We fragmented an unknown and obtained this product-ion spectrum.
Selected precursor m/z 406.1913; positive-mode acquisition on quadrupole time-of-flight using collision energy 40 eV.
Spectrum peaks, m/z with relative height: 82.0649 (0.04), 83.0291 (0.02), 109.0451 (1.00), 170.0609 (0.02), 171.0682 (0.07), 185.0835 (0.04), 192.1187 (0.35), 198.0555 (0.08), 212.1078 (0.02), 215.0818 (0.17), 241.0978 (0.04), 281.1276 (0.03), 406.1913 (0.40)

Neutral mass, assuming [M+H]+: 406.1913 - 1.0073 = 405.1840 Da.
Candidates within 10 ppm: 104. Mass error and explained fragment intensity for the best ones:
C17H21F2N9O +0.8 ppm, 100%
C19H25ClFN7 -0.9 ppm, 100%
C19H27N5O3S +1.4 ppm, 100%
C24H24FN3O2 -3.0 ppm, 100%
No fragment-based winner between C24H24FN3O2 and C17H21F2N9O; C24H24FN3O2 is assigned (-3.0 ppm, RDBE 14).
With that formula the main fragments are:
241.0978 C14H13N2O2+, loss of C10H12FN
215.0818 C12H11N2O2+, loss of C12H14FN
198.0555 C12H8NO2+, loss of C12H17FN2
192.1187 C12H15FN+, loss of C12H10N2O2
185.0835 C12H11NO+, loss of C12H14FN2O
171.0682 C11H9NO+, loss of C13H16FN2O
109.0451 C7H6F+, loss of C17H19N3O2; fluorobenzyl
Substructures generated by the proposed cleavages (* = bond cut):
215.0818 *NC(=O)c1cccc(Oc2ccncc2)c1
198.0555 *C(=O)c1cccc(Oc2ccncc2)c1
192.1187 *C1CCN(Cc2ccccc2F)CC1
171.0682 *c1cccc(Oc2ccncc2)c1
The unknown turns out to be N-{1-[(2-fluorophenyl)methyl]piperidin-4-yl}-3-(pyridin-4-yloxy)benzamide; its formula is C24H24FN3O2 and its SMILES is O=C(NC1CCN(Cc2ccccc2F)CC1)c1cccc(Oc2ccncc2)c1.
